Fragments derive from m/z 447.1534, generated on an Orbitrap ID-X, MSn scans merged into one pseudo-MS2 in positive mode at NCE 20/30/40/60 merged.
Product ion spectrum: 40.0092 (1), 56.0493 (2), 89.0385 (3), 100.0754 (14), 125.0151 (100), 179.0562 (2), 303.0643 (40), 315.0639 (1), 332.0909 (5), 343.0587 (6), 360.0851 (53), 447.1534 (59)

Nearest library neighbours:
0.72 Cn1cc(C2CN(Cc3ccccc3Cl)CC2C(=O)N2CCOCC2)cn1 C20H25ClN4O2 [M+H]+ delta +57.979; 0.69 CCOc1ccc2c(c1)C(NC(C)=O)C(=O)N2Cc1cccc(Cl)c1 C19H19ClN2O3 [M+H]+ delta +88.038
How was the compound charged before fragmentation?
[M+H]+
Computed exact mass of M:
446.1469
What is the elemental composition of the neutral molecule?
C20H23ClN6O4
Give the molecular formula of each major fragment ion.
360.0851 C16H15ClN5O3+; 303.0643 C14H12ClN4O2+; 125.0151 C7H6Cl+
What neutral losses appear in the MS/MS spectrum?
C4H9NO (morpholine) to 360.0851
In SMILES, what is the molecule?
Cn1c(=O)n(Cc2ccc(Cl)cc2)c(=O)c2c1nc(CN1CCOCC1)n2CC(N)=O
